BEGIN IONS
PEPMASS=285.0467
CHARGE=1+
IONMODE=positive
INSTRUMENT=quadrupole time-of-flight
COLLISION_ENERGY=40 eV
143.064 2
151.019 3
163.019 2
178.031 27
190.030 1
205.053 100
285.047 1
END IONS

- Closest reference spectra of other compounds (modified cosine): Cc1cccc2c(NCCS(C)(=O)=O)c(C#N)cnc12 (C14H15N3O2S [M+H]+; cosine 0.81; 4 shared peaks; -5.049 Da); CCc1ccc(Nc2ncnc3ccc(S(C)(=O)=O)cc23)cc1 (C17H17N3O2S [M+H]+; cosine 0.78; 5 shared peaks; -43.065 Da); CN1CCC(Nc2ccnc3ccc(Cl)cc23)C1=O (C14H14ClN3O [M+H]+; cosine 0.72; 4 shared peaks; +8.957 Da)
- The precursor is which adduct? [M+H]+
- So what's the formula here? C12H13ClN2O2S
- Which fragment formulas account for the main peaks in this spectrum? 205.053 C11H10ClN2+
- What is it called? 6-chloro-N-(2-methanesulfonylethyl)quinolin-4-amine
- Which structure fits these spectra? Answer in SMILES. CS(=O)(=O)CCNc1ccnc2ccc(Cl)cc12
